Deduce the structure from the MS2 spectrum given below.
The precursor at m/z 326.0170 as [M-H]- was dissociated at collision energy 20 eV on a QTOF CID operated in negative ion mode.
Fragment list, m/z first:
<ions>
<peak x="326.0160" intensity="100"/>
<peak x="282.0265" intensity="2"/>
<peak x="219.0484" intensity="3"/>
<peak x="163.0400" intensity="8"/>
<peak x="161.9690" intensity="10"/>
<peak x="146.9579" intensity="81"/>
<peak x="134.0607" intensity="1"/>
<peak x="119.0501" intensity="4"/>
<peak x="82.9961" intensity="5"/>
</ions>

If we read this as [M-H]-, the neutral should be 326.0170 + 1.0073 = 327.0243 Da.
91 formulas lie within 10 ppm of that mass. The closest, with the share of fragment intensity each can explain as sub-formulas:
C10H14FNO6S2 -1.2 ppm, 96%
C7H12F3NO8S +2.2 ppm, 95%
C13H13NO5S2 +2.3 ppm, 100%
Given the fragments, C13H13NO5S2 is the most plausible formula (+2.3 ppm; RDBE 8).
Assigned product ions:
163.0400 C9H7O3-, loss of C4H5NO2S2
161.9690 C4H4NO2S2-, loss of C9H8O3
146.9579 C4H3O2S2-, loss of C9H9NO3
119.0501 C8H7O-, loss of C5H5NO4S2
82.9961 C4H3S-, loss of C9H9NO5S
This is (2R)-3-(4-hydroxyphenyl)-2-(thiophene-3-sulfonamido)propanoic acid (C13H13NO5S2): O=C(O)C(Cc1ccc(O)cc1)NS(=O)(=O)c1ccsc1
